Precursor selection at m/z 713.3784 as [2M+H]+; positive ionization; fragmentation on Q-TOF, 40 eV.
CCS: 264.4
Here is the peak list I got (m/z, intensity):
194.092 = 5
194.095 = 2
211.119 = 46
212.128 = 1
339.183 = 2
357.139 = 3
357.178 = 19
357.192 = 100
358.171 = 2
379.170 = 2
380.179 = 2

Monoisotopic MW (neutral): 356.1848. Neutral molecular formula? C19H24N4O3. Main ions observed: 357.192 C19H25N4O3+; 211.119 C9H15N4O2+; 194.092 C9H12N3O2+. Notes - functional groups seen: amide; benzene ring; pyrazole. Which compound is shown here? 5-hydroxy-1-methyl-N-[(1s,3s)-3-(3-phenylbutanamido)cyclobutyl]-1H-pyrazole-3-carboxamide. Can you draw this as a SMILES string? CC(CC(=O)NC1CC(NC(=O)c2cc(O)n(C)n2)C1)c1ccccc1.
